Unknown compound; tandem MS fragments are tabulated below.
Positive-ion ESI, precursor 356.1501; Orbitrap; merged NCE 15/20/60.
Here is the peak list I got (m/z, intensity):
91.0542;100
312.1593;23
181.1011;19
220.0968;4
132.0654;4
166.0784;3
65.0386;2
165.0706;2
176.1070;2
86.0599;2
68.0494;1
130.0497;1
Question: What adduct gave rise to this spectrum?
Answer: [M+H]+
Question: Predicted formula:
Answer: C20H21NO5
Question: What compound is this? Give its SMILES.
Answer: O=C(OCc1ccccc1)C1CC(O)CN1C(=O)OCc1ccccc1
